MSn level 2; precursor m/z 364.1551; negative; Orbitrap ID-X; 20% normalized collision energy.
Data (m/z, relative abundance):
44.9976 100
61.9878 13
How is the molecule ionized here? [M+HCOO]-
Possible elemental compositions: C21H21NO2 (-1.0 ppm), C8H20F3N7O3 (-3.4 ppm), C10H23F2N3O6 (+4.4 ppm); 16 CHNOPSFCl formulas within 5 ppm
Give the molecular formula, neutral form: C21H21NO2
Annotated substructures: amide; benzene ring
Can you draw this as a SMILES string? CCCNC(=O)c1cccc(COc2ccc3ccccc3c2)c1
